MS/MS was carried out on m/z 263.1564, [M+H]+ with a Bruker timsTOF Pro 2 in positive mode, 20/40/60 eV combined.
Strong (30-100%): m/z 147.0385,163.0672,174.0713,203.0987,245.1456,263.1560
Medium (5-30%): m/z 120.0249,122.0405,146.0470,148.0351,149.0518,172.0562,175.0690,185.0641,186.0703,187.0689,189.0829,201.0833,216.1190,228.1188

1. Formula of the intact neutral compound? C15H19FN2O
2. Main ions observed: 245.1456 C15H18FN2+; 216.1190 C14H15FN+; 203.0987 C12H12FN2+; 186.0703 C12H9FN+; 185.0641 C12H8FN+; 174.0713 C11H9FN+; 163.0672 C9H8FN2+; 149.0518 C8H6FN2+
3. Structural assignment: CC(C)C1(CO)CCN(c2ccc(F)cc2C#N)C1
